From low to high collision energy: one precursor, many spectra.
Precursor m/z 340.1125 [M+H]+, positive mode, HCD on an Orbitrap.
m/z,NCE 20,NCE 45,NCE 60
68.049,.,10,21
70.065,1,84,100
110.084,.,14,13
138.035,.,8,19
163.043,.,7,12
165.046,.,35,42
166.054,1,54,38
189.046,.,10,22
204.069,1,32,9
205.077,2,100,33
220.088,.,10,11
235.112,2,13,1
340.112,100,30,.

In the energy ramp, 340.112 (C15H19FN3O3S+) starts as the base peak and 70.065 (C4H8N+) ends as it.
Question: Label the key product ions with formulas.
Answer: 220.088 C11H11FN3O+, 205.077 C11H10FN2O+, 189.046 C10H6FN2O+, 165.046 C8H6FN2O+, 138.035 C7H5FNO+, 70.065 C4H8N+, 68.049 C4H6N+
Question: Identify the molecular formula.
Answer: C15H18FN3O3S
Question: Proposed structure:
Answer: CN(C1CCN(c2nc3ccc(F)cc3o2)C1)S(=O)(=O)C1CC1
Question: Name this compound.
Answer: N-[1-(6-fluoro-1,3-benzoxazol-2-yl)pyrrolidin-3-yl]-N-methylcyclopropanesulfonamide
